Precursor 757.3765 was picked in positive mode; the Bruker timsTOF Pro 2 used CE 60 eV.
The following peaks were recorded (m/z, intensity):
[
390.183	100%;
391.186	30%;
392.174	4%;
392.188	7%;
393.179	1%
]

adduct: [2M+Na]+
formula: C18H29N3O3S
precursor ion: C36H58N6NaO6S2+
